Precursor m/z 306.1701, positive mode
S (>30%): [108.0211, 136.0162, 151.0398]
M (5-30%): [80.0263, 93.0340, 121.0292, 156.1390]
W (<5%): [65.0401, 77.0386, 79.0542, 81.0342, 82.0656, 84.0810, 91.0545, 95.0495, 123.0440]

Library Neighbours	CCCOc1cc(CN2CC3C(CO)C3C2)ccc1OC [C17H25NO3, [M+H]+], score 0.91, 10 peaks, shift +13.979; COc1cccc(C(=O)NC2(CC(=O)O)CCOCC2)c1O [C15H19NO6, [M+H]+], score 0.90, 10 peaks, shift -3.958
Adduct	[M+H]+
Formula	C17H23NO4
Fragments	156.1390 C9H18NO+; 151.0398 C8H7O3+; 123.0440 C7H7O2+; 121.0292 C7H5O2+; 108.0211 C6H4O2+; 95.0495 C6H7O+; 93.0340 C6H5O+; 80.0263 C5H4O+
Diagnostic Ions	84.0810 = tetrahydropyridinium (piperidine type), 77.0386 = phenyl
Name	3-methoxy-2-[4-(oxolan-3-yl)piperidine-1-carbonyl]phenol
Smiles	COc1cccc(O)c1C(=O)N1CCC(C2CCOC2)CC1
Instrument	Bruker timsTOF Pro 2
Collision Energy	60 eV
Ccs	173.3
